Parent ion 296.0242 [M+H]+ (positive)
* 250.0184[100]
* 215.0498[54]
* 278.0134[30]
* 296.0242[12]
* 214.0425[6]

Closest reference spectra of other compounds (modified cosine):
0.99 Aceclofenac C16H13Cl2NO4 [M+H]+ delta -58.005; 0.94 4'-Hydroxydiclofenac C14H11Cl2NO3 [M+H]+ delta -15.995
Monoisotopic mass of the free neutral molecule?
295.0167
Candidate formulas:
C5H13Cl2FN5O2P (+0.4 ppm), C14H11Cl2NO2 (+0.8 ppm), C10H6FN5O3S (-2.1 ppm); 27 CHNOPSFCl formulas within 5 ppm
Deduce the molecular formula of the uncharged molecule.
C14H11Cl2NO2
Into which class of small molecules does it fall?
Benzene and substituted derivatives / Halobenzenes
Propose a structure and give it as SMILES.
O=C(O)Cc1ccccc1Nc1c(Cl)cccc1Cl
Which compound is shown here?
diclofenac
Which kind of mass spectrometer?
Orbitrap ID-X
Which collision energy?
15% (normalized)
